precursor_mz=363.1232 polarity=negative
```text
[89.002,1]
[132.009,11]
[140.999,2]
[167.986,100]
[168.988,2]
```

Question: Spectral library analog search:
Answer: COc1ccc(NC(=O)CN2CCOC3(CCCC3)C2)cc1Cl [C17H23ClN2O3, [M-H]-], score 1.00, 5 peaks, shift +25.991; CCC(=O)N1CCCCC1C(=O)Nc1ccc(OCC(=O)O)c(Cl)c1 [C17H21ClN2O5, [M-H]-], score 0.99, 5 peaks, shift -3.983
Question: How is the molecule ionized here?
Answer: [M-H]-
Question: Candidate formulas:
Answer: C17H21ClN4O3 (+0.7 ppm), C10H15F3N10O2 (-7.4 ppm), C12H27ClF2N4S2 (-8.0 ppm); 108 CHNOPSFCl formulas within 10 ppm
Question: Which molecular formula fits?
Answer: C17H21ClN4O3
Question: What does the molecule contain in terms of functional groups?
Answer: amide, methoxy, tertiary amine, benzene ring, piperidine, aryl chloride
Question: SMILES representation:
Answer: COc1ccc(NC(=O)CN2CCCC(c3nc(C)no3)C2)cc1Cl
Question: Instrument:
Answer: Bruker timsTOF Pro 2
Question: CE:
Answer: 60 eV
Question: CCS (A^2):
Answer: 195.5
